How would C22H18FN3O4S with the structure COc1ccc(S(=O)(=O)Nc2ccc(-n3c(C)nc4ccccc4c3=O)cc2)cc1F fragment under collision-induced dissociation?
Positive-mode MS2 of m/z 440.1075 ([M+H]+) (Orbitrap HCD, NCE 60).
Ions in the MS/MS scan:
DOMINANT [above 30% of base peak]: 251.1054. INTERMEDIATE [5-30%]: 120.0440, 131.0601 [C8H7N2+], 132.0680 [C8H8N2+], 143.0601 [C9H7N2+], 144.0679, 196.0994, 222.1026 [C14H12N3+], 223.1105, 224.0945, 250.0975 [C15H12N3O+]. MINOR [below 5%]: 106.0648.
